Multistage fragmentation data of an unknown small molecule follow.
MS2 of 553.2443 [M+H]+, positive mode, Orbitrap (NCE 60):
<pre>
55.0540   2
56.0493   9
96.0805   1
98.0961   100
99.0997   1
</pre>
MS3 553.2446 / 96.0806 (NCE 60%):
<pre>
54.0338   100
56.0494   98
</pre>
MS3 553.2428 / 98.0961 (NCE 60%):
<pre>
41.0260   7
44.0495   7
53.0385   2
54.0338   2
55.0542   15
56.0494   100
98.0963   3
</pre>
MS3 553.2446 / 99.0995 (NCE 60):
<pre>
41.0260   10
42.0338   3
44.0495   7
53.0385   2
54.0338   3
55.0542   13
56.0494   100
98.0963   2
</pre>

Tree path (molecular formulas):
C32H33N4O5+, minus C26H23N3O5 gives C6H10N+
C32H33N4O5+, minus C26H21N3O5 gives C6H12N+
Assigned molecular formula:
C32H32N4O5
Give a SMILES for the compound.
Cc1ccc(NC(=O)c2ccc3c(c2)OCCO3)cc1NC(=O)c1ccc2nc(OCCN3CCCC3)ccc2c1
